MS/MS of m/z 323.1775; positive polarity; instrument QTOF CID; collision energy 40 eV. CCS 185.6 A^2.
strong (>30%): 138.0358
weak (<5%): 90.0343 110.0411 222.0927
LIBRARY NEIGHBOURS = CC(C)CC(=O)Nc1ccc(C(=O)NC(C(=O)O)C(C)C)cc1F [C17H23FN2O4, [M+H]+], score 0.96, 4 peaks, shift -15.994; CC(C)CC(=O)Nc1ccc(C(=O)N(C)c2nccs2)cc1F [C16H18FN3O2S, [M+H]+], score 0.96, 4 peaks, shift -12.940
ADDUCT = [M+H]+
NEUTRAL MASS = 322.1693
CANDIDATE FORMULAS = C18H27O3P (+1.4 ppm), C17H23FN2O3 (+3.0 ppm), C17H26N2O2S (-4.0 ppm), C15H20F2N6 (-4.7 ppm), C17H26ClF3 (+8.4 ppm); 30 CHNOPSFCl formulas within 10 ppm
FORMULA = C17H23FN2O3
FRAGMENTS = 138.0358 C7H5FNO+, 110.0411 C6H5FN+
RDBE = 7
SMILES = CC(C)CC(=O)Nc1ccc(C(=O)NC2CCCOC2)cc1F
